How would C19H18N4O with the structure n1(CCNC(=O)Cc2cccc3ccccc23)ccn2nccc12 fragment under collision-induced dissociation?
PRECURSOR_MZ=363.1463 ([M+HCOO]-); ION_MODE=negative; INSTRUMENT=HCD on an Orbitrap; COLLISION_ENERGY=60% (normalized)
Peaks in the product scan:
44.9977; 100
106.0405; 10
141.0703; 47
